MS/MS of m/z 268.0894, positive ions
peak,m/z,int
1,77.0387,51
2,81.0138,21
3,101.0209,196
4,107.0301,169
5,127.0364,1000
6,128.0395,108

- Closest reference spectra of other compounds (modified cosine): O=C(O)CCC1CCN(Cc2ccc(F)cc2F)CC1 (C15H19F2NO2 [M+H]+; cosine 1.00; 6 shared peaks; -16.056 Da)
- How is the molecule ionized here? [M+H]+
- Monoisotopic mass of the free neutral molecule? 267.0819
- Which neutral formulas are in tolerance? C12H11F2N3O2 (+0.7 ppm), C17H14ClN (+2.4 ppm), C15H13N3S (-3.4 ppm); 20 CHNOPSFCl formulas within 10 ppm
- MolecularFormula: C12H11F2N3O2
- Assign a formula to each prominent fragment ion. 127.0364 C7H5F2+; 77.0387 C6H5+
- Deduced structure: CC(NC(=O)Cc1c(F)cccc1F)c1ncon1
- Title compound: 2-(2,6-difluorophenyl)-N-[1-(1,2,4-oxadiazol-3-yl)ethyl]acetamide
- Instrument: Bruker timsTOF Pro 2
- Which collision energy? 60 eV
- CCS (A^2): 150.9
